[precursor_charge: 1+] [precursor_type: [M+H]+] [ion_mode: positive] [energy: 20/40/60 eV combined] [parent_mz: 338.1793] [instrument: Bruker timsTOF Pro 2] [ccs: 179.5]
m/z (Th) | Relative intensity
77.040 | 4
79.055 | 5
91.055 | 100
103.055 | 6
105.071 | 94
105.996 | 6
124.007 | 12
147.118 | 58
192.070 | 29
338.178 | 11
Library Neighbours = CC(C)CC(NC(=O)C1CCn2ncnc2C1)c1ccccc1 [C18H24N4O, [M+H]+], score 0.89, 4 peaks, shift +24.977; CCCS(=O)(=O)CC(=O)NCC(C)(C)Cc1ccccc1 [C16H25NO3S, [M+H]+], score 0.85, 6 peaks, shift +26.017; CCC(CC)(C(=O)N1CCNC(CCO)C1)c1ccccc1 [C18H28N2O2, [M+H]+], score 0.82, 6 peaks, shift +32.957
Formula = C18H27NO3S
Fragments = 192.070 C7H14NO3S+, 147.118 C11H15+, 124.007 C2H6NO3S+, 105.996 C2H4NO2S+, 105.071 C8H9+, 103.055 C8H7+, 79.055 C6H7+, 77.040 C6H5+
Groups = amide; sulfone; benzene ring
Smiles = CC(NC(=O)CS(=O)(=O)C1CCCC1)C(C)(C)c1ccccc1
